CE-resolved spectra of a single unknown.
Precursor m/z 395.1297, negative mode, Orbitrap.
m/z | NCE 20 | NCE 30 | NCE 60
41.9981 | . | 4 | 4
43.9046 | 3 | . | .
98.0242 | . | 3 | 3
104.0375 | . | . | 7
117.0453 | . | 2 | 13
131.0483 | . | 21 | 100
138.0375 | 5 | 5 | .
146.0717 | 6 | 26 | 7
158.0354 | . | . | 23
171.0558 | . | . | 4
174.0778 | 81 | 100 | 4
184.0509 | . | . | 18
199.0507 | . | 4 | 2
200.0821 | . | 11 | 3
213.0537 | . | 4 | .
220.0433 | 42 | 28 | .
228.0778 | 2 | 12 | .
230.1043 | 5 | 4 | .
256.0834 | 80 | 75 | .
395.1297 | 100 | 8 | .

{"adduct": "[M-H]-", "formula": "C19H20N6O2S", "smiles": "s1ccc2c1CCN(C(=O)CCC(=O)Nc1cccc(-c3nnnn3C)c1)C2"}
